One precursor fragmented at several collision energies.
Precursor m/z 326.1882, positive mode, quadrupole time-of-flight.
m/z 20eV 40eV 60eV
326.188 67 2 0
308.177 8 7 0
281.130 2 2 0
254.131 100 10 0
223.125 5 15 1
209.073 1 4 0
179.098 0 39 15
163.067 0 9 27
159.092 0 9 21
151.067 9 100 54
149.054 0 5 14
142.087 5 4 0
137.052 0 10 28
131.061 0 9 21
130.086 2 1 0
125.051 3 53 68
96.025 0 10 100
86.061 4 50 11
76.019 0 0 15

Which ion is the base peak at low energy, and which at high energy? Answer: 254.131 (C12H17FN3O2+) and 96.025 (C5H3FN+), respectively.
Q: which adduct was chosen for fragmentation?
[M+H]+
Q: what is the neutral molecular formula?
C16H24FN3O3
Connectivity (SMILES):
CN(C)C(=O)COCC1CN(c2ncccc2F)CC(C)(C)O1
